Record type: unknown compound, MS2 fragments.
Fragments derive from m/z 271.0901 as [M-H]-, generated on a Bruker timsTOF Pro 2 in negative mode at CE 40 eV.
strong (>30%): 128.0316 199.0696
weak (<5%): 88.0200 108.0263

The [M-H]- assignment implies a neutral mass of 271.0901 + 1.0073 = 272.0974 Da.
How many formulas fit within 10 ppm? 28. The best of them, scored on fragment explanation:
C12H14F2N2O3 +0.5 ppm, 100%
C6H15F2N6O2P +4.3 ppm, 100%
C12H17FN2O2S -7.7 ppm, 100%
C10H11F3N6 -8.6 ppm, 100%
Tie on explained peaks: C12H14F2N2O3 vs C10H11F3N6. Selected C12H14F2N2O3 at +0.5 ppm, RDBE 6.
Major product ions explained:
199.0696 C9H9F2N2O-, loss of C3H4O2
128.0316 C6H4F2N-, loss of C6H9NO3
The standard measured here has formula C12H14F2N2O3 and structure CN(CCC(=O)O)CC(=O)Nc1cc(F)cc(F)c1.
